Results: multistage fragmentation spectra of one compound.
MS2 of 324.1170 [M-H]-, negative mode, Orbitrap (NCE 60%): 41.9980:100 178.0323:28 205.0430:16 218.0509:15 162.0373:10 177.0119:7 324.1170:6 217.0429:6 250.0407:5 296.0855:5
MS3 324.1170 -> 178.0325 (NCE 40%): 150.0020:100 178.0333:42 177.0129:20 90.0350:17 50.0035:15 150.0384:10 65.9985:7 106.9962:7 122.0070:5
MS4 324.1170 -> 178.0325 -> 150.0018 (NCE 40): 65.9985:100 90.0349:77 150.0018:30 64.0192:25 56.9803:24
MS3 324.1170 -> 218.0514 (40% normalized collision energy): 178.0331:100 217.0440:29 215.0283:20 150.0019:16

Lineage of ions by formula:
C18H18N3OS- -(C7H8N)-> C11H10N2OS-
Which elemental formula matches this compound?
C18H19N3OS
Elucidated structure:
C1CCc2sc3nc(CNc4ccc(C)cc4)[nH]c(=O)c3c2C1
